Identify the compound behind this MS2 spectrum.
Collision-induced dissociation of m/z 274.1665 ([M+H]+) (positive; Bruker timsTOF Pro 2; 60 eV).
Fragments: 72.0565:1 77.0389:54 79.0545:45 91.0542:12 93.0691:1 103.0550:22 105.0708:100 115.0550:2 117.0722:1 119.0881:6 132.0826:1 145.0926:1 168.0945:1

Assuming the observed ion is [M+H]+, M is 274.1665 - 1.0073 = 273.1592 Da.
Within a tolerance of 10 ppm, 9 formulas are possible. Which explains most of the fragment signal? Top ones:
C14H19N5O +1.0 ppm, 97%
C11H20FN5O2 -3.2 ppm, 90%
C12H24N3O2P -5.1 ppm, 88%
Most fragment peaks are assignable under C14H19N5O, so it is kept (+1.0 ppm, RDBE 8).
MS2 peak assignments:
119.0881 C9H11+, loss of C5H9N5O
91.0542 C7H7+, loss of C7H13N5O
79.0545 C6H7+, loss of C8H13N5O
77.0389 C6H5+, loss of C8H15N5O; phenyl
Observed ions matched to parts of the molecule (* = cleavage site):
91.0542 *c1cccc(C)c1
79.0545 *c1cccc(*)c1
77.0389 *c1cccc(*)c1
The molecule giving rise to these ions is Cc1cccc(C(C)(C)CNC(=O)Cn2cnnn2)c1 (C14H19N5O).
